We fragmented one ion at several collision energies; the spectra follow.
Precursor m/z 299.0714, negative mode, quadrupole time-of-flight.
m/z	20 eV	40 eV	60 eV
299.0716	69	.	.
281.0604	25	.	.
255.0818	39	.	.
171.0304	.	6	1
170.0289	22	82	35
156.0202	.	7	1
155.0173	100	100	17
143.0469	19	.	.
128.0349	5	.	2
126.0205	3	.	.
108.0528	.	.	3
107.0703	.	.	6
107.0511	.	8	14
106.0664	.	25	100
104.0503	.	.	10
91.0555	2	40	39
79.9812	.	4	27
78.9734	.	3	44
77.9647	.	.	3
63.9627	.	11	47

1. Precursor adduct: [M-H]-
2. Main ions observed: 281.0604 C12H13N2O4S-; 255.0818 C11H15N2O3S-; 170.0289 C7H8NO2S-; 155.0173 C7H7O2S-; 143.0469 C5H7N2O3-; 91.0555 C7H7-; 79.9812 H2NO2S-; 78.9734 HNO2S-
3. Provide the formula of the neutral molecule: C12H16N2O5S
4. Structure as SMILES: Cc1ccc(S(=O)(=O)NC(CCC(N)=O)C(=O)O)cc1
